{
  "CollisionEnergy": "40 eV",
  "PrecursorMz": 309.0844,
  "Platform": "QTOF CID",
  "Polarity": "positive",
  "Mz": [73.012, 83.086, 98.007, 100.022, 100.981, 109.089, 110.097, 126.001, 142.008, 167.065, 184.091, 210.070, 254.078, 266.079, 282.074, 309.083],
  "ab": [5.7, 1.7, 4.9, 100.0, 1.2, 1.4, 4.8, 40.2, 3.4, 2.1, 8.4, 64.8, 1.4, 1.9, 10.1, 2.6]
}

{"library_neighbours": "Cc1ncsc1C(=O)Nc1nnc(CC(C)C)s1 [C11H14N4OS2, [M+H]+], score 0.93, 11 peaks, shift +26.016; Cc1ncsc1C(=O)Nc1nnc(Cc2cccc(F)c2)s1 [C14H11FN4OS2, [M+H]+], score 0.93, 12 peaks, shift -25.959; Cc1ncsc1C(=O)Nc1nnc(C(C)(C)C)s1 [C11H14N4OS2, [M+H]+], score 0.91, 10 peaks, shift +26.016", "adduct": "[M+H]+", "formula": "C13H16N4OS2", "precursor_ion": "C13H17N4OS2+", "smiles": "Cc1ncsc1C(=O)Nc1nnc(CC2CCCC2)s1"}
